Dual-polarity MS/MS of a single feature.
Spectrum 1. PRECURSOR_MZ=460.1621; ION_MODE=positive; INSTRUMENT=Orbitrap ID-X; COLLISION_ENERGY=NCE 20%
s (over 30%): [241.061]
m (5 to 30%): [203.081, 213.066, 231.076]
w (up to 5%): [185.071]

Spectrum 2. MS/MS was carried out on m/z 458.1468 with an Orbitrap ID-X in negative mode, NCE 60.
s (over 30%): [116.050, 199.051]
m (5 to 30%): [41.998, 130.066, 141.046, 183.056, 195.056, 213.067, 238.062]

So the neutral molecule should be 459.1548 from 460.1621 as [M+H]+; 459.1541 from 458.1468 as [M-H]-.
1. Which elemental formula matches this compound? C24H21N5O5
2. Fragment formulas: from the [M+H]+ precursor, 241.061 C13H9N2O3+, 231.076 C12H11N2O3+, 213.066 C12H9N2O2+, 203.081 C11H11N2O2+, 185.071 C11H9N2O+
3. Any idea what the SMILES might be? CC1(c2cccc(CNC(=O)CN3C(=O)Cn4c(cc5ccccc54)C3=O)c2)NC(=O)NC1=O
